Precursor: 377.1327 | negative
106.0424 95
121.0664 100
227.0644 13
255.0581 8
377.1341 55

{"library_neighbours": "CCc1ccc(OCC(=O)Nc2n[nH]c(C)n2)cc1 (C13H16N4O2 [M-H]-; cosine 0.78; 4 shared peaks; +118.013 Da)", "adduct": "[M-H]-", "formula": "C22H22N2O2S", "fragments": "227.0644 C13H11N2S-, 121.0664 C8H9O-, 106.0424 C7H6O-", "smiles": "COc1cccc(CC(=O)NC2CCCc3nc(-c4ccccc4)sc32)c1", "instrument": "Bruker timsTOF Pro 2", "collision_energy": "stepped 20/40/60 eV", "ccs": "193.7"}
